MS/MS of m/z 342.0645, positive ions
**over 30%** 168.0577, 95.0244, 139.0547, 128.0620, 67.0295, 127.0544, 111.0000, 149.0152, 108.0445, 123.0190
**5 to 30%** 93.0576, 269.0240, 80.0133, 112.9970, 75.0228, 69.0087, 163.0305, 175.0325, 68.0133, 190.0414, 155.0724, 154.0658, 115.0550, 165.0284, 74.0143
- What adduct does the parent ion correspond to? [M+H]+
- Which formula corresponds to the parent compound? C17H12ClN3O3
- What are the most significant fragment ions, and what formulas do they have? 139.0547 C11H7+; 123.0190 C5H3N2O2+; 111.0000 C6H4Cl+; 108.0445 C6H6NO+; 95.0244 C4H3N2O+; 93.0576 C6H7N+; 80.0133 C4H2NO+; 67.0295 C3H3N2+
- Structure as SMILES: O=C(Nc1ccc(Oc2cccc(Cl)c2)cc1)c1ccc(=O)[nH]n1
- Instrument: Bruker timsTOF Pro 2
- Energy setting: 60 eV
- CCS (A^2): 188.2
